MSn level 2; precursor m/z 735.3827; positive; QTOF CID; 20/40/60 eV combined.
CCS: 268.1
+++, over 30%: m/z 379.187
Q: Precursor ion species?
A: [2M+Na]+
Q: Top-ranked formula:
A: C18H24N6O2
